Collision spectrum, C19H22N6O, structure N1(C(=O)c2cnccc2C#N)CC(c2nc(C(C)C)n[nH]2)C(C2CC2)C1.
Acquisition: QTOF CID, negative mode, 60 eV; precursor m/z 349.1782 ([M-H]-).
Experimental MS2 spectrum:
S, > 30 %: 174.104,185.072,208.052. W, ≤ 5 %: 24.000,160.053,286.090.
CCS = 198.5
